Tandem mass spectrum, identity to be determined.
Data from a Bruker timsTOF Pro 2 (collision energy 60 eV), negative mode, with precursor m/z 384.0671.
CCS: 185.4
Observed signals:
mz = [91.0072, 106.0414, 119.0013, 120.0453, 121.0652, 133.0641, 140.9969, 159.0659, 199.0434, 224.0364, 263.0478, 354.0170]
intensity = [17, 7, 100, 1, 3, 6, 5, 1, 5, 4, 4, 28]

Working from [M-H]-: M = 384.0671 + 1.0073 = 385.0744 Da.
Accurate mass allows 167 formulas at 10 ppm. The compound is C17H20ClNO5S (-1.8 ppm, 8 rings plus double bonds).
Reading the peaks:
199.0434 C9H11O3S-, loss of C8H8ClNO2
133.0641 C9H9O-, loss of C8H10ClNO4S
121.0652 C8H9O-, loss of C9H10ClNO4S
Explained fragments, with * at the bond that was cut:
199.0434 *S(=O)(=O)c1cc(CC)ccc1OC
133.0641 *c1cc(CC)ccc1OC
Hit: N-(4-chloro-2,5-dimethoxyphenyl)-5-ethyl-2-methoxybenzene-1-sulfonamide, C17H20ClNO5S, CCc1ccc(OC)c(S(=O)(=O)Nc2cc(OC)c(Cl)cc2OC)c1
